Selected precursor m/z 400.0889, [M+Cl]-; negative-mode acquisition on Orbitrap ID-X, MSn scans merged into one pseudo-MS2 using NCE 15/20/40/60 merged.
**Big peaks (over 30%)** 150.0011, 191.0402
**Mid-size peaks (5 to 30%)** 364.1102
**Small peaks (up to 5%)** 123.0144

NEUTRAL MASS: 365.1198
PRECURSOR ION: C20H19ClN3O2S-
FORMULA: C20H19N3O2S
NAME: N-[4-({[5-(2-METHYLPHENYL)-1,3,4-OXADIAZOL-2-YL]METHYL}SULFANYL)PHENYL]CYCLOPROPANECARBOXAMIDE
SMILES: Cc1ccccc1-c1nnc(CSc2ccc(NC(=O)C3CC3)cc2)o1
